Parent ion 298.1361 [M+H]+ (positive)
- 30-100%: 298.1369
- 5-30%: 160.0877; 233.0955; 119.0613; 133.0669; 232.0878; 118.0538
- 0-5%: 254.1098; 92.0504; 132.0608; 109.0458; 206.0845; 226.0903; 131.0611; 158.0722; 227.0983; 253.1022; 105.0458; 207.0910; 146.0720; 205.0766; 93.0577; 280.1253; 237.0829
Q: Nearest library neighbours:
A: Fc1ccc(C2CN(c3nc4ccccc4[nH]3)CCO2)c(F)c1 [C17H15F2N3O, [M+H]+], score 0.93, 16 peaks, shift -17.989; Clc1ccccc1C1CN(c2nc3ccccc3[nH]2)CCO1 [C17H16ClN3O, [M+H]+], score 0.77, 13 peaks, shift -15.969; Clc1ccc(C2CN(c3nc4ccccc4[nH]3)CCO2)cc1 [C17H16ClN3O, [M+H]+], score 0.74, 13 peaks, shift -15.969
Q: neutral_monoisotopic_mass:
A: 297.1277
Q: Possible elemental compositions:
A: C7H17F2N9S (-2.5 ppm), C16H21ClFNO (-2.5 ppm), C17H16FN3O (+3.6 ppm), C12H16F5N3 (+8.0 ppm); 26 CHNOPSFCl formulas within 10 ppm
Q: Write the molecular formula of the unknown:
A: C17H16FN3O
Q: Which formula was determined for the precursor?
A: C17H17FN3O+
Q: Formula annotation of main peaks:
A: 254.1098 C15H13FN3+
Q: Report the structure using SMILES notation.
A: Fc1ccccc1C1CN(c2nc3ccccc3[nH]2)CCO1
Q: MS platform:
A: Bruker timsTOF Pro 2
Q: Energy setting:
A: 20/40/60 eV combined
Q: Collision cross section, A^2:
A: 169.5
